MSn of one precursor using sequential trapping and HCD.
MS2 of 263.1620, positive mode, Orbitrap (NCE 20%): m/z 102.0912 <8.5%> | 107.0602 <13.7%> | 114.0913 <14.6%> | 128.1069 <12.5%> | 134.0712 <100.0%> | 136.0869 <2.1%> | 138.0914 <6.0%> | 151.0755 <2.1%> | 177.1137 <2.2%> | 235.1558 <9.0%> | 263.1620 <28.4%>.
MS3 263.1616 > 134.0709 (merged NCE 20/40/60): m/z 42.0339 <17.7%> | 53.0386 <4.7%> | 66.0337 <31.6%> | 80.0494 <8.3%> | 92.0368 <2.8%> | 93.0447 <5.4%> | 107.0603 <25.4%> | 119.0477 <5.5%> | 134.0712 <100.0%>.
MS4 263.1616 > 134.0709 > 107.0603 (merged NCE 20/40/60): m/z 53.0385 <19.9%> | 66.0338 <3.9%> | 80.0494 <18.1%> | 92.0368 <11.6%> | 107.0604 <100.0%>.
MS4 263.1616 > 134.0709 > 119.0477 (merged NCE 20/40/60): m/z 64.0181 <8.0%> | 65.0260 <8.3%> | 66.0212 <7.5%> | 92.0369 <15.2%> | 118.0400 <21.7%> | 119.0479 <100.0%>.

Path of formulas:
C12H19N6O+ -(C5H11N3O)-> C7H8N3+ -(CHN)-> C6H7N2+
C12H19N6O+ -(C5H11N3O)-> C7H8N3+ -(CH3)-> C6H5N3+
- Precursor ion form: [M+H]+
- Neutral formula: C12H18N6O
- SMILES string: n1nc(CN2CCOCC2C)cn1-c1cnn(C)c1
